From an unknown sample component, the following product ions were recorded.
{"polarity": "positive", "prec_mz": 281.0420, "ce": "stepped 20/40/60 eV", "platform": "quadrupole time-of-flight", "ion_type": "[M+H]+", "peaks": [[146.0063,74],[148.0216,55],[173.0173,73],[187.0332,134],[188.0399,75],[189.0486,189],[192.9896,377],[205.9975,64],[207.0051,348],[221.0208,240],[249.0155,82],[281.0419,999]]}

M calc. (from [M+H]+): 281.0420 - 1.0073 = 280.0347 Da
A 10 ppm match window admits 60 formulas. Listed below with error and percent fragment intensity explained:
C6H11F3N2O5S +2.3 ppm, 100%
C12H12N2O2S2 +2.5 ppm, 100%
C7H13ClF3N2O2P -2.9 ppm, 93%
C8H8F3N4O2P +3.7 ppm, 100%
C11H14ClFO3S +3.9 ppm, 92%
Tie-break: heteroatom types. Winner C12H12N2O2S2 (+2.5 ppm, RDBE 8); runner-up C6H11F3N2O5S needs more element kinds.
Main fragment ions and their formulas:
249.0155 C11H9N2OS2+, loss of methanol (CH4O)
221.0208 C10H9N2S2+, loss of C2H4O2
207.0051 C9H7N2S2+, loss of C3H6O2 (methyl acetate or propionic acid)
205.9975 C9H6N2S2+, loss of C3H7O2
192.9896 C8H5N2S2+, loss of C4H8O2
173.0173 C9H5N2S+, loss of C3H8O2S
146.0063 C8H4NS+, loss of C4H9NO2S
With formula C12H12N2O2S2, the structure that explains the spectrum is n1cnc2sc3c(c2c1SCC(=O)OC)CCC3.
